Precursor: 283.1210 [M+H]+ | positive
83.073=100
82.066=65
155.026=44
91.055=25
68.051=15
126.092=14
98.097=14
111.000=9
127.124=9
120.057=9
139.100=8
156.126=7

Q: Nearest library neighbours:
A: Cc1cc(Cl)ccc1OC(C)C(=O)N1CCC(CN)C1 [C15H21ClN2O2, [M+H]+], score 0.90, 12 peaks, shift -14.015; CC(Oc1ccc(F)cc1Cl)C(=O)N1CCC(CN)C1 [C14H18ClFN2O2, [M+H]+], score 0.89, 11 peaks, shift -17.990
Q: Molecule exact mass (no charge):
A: 282.1135
Q: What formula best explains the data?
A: C14H19ClN2O2
Q: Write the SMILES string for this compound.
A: CC(Oc1ccccc1Cl)C(=O)N1CCC(CN)C1
Q: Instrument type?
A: Bruker timsTOF Pro 2
Q: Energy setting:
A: 40 eV
Q: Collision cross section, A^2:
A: 161.1
